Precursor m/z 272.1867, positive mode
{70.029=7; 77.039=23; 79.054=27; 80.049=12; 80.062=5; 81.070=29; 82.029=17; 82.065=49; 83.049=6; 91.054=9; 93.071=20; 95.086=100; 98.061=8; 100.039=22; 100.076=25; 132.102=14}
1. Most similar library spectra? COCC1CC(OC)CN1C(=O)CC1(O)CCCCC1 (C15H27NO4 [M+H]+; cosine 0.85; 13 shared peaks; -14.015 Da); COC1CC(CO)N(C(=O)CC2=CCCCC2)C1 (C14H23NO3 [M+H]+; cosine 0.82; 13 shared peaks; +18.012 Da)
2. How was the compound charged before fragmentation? [M+H]+
3. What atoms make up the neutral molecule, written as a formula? C14H25NO4
4. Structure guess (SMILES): COC1CC(CO)N(C(=O)CC2(O)CCCCC2)C1
5. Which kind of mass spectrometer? Bruker timsTOF Pro 2
6. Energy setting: 60 eV
